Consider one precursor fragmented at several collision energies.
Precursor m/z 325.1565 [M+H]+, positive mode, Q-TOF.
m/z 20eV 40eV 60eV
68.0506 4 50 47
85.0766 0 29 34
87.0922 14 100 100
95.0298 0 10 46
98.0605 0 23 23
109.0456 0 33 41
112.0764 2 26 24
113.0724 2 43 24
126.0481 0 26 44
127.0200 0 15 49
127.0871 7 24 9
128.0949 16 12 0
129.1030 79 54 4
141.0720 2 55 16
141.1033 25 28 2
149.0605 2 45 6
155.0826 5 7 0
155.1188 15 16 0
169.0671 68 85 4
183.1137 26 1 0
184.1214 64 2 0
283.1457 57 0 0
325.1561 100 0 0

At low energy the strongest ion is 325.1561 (C16H22FN2O4+), but at high energy 87.0922 (C4H11N2+) outgrows it.
{"fragments": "283.1457 C14H20FN2O3+, 184.1214 C9H16N2O2+, 169.0671 C9H10FO2+, 155.1188 C8H15N2O+, 141.1033 C7H13N2O+, 141.0720 C8H10FO+, 129.1030 C6H13N2O+, 128.0949 C6H12N2O+", "formula": "C16H21FN2O4", "smiles": "C(=O)(C(C)Oc1ccc(OC)c(F)c1)N1CCN(C(C)=O)CC1"}
